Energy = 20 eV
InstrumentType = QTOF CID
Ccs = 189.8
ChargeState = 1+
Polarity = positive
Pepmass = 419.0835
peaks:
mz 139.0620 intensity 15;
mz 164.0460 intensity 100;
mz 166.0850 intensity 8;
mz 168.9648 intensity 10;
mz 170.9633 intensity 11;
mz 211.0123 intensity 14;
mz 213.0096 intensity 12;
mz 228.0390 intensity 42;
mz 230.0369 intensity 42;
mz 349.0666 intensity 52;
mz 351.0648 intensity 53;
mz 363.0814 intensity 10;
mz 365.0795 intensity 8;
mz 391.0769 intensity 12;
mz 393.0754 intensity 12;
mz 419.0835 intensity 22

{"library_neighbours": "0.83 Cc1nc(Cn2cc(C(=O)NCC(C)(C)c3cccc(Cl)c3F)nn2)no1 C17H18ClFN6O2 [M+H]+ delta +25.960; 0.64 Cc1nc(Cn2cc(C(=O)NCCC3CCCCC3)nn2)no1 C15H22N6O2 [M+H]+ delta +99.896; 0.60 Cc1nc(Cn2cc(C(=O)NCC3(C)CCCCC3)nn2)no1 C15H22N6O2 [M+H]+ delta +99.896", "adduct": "[M+H]+", "formula": "C17H19BrN6O2", "smiles": "c1c(Br)cccc1C(C)(C)CNC(=O)c1cn(Cc2noc(C)n2)nn1"}
